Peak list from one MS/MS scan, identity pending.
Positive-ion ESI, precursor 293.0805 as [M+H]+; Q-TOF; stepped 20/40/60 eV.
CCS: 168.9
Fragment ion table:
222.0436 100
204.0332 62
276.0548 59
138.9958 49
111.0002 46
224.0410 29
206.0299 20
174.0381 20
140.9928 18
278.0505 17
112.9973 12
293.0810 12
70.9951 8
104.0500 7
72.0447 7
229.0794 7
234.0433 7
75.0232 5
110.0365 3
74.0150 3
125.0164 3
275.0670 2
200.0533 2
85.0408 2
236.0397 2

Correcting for [M+H]+, the parent compound comes out at 293.0805 - 1.0073 = 292.0732 Da.
Taking C13H13ClN4O2 from the 58 candidates at 10 ppm (+1.8 ppm error, RDBE 9).
Product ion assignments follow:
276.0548 C13H11ClN3O2+, loss of ammonia (H3N)
222.0436 C10H9ClN3O+, loss of C3H5NO
204.0332 C10H7ClN3+, loss of C3H7NO2
138.9958 C7H4ClO+, loss of C6H10N4O
111.0002 C6H4Cl+, loss of C7H10N4O2
Annotated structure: N-[1-(2-carbamoylethyl)-1H-pyrazol-3-yl]-3-chlorobenzamide (C13H13ClN4O2), NC(=O)CCn1ccc(NC(=O)c2cccc(Cl)c2)n1
